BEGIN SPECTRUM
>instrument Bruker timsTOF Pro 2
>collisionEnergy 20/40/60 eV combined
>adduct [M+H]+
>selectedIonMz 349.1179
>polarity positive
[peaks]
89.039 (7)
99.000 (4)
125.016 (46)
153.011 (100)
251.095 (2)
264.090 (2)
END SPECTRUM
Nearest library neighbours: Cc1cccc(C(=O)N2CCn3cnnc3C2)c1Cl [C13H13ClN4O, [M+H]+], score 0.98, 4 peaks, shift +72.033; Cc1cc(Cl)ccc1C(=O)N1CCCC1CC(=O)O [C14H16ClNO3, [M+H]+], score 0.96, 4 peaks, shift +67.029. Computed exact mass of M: 348.1102. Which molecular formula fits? C15H17ClN6O2. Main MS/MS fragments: 153.011 C8H6ClO+, 125.016 C7H6Cl+, 89.039 C7H5+. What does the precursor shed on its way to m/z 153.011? C7H12N6O. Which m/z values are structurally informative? 125.016 = chlorobenzyl. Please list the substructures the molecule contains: amide; benzene ring; piperazine; aryl chloride. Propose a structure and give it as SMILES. Cc1cc(Cl)ccc1C(=O)N1CCN(C(=O)Cn2cnnn2)CC1.
